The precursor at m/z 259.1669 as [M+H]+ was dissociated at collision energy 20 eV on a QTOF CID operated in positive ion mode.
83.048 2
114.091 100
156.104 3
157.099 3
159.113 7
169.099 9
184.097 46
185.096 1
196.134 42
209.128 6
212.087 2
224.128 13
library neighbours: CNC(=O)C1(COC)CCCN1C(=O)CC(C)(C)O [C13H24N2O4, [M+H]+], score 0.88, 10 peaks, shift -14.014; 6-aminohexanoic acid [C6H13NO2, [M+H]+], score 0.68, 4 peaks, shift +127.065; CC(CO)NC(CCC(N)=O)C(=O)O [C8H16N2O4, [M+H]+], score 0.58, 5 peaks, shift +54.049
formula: C12H22N2O4
fragments: 224.128 C12H18NO3+, 196.134 C11H18NO2+, 184.097 C9H14NO3+, 169.099 C8H13N2O2+, 114.091 C6H12NO+
rdbe: 3
smiles: COCC1(C(N)=O)CCCN1C(=O)CC(C)(C)O
